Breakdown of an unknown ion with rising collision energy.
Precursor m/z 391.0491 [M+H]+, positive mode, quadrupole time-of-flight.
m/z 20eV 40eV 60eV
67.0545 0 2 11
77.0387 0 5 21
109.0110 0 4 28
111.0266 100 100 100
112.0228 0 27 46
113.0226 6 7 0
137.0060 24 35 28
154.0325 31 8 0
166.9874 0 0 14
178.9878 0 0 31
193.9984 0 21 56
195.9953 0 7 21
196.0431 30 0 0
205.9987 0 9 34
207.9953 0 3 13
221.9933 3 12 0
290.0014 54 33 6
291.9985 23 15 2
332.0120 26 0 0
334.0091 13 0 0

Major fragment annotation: 332.0120 C14H10ClF3NOS+, 221.9933 C8H4ClF3NO+, 205.9987 C8H4ClF3N+, 196.0431 C9H10NO2S+, 193.9984 C7H4ClF3N+, 154.0325 C7H8NOS+, 137.0060 C7H5OS+, 111.0266 C6H7S+. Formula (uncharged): C16H14ClF3N2O2S. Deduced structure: CC(=O)NC(CC(=O)Nc1ccc(Cl)c(C(F)(F)F)c1)c1cccs1.
